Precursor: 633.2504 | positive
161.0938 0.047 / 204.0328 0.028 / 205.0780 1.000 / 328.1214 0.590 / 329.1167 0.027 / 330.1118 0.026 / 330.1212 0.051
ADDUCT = [2M+Na]+
FORMULA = C14H19N5OS
NAME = 1-(1-methyl-1H-pyrazol-4-yl)-3-[(2-methyl-4,5,6,7-tetrahydro-1,3-benzothiazol-4-yl)methyl]urea
SMILES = Cc1nc2c(s1)CCCC2CNC(=O)Nc1cnn(C)c1
INSTRUMENT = Bruker timsTOF Pro 2
COLLISION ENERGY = 60 eV
CCS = 254.5
